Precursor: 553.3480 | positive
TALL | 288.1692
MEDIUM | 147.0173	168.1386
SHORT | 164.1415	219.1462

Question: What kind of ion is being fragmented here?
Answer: [2M+Na]+
Question: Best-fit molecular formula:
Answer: C14H23N3O2
Question: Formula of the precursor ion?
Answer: C28H46N6NaO4+
Question: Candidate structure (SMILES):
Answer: CC(C)CC1CCCCN1C(=O)NCc1ccon1
Question: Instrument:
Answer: Bruker timsTOF Pro 2
Question: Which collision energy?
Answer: 60 eV
Question: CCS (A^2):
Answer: 233.6
